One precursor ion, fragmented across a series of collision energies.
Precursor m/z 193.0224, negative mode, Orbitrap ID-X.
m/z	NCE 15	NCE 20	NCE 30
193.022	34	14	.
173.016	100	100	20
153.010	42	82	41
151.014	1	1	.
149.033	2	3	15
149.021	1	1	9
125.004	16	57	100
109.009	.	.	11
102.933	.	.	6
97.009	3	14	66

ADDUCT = [M-H]-
FRAGMENTS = 173.016 C6H3F2N2O2-; 153.010 C6H2FN2O2-; 149.033 C5H4F3N2-
FORMULA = C6H5F3N2O2
SMILES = Cc1[nH]nc(C(F)(F)F)c1C(=O)O
